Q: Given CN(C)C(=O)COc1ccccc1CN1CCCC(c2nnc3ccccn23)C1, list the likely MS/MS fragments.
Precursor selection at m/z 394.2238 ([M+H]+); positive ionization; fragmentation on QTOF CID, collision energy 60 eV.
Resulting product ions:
HIGH, above 30% of base peak: 86.060; 91.054; 121.065
MID, 5-30%: 93.070; 164.107
LOW, below 5%: 77.039; 136.112; 146.071; 148.076
CCS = 197.4
